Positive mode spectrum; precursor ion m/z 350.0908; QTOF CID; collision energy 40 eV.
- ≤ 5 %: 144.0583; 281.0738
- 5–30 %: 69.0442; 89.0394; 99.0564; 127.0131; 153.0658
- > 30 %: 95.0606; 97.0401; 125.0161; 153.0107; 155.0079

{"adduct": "[M+H]+", "neutral_mass": "349.0829", "precursor_ion": "C16H17ClN3O4+", "fragments": "153.0658 C7H9N2O2+; 153.0107 C8H6ClO+; 125.0161 C7H6Cl+; 99.0564 C4H7N2O+; 97.0401 C4H5N2O+; 95.0606 C5H7N2+; 89.0394 C7H5+; 69.0442 C3H5N2+", "diagnostic_ions": "125.0161 = chlorobenzyl", "formula": "C16H16ClN3O4", "rdbe": "10", "groups": "amide; benzene ring; aryl chloride", "smiles": "Cc1noc(COC2CN(C(=O)C3Cc4cc(Cl)ccc4O3)C2)n1"}
